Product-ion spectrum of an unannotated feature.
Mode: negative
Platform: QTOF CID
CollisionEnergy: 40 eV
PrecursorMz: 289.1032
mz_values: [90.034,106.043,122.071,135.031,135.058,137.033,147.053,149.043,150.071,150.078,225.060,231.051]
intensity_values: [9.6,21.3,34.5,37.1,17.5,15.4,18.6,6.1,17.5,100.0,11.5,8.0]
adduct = [M-H]-
formula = C10H13F3N6O
groups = amide, aniline nitrogen, trifluoromethyl
smiles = C(CC(F)(F)F)NC(=O)C1=C(C)N(C)c2nnnn2C1
